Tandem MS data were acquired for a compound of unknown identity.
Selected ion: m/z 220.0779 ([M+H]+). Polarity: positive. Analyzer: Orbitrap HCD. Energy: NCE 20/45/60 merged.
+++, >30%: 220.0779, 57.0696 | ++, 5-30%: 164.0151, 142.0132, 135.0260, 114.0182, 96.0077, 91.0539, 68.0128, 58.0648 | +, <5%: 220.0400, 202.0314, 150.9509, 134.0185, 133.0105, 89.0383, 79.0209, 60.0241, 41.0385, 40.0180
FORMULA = C9H11F2NO3
SMILES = C(C)(C)(C)c1nc(C(F)F)c(C(=O)O)o1
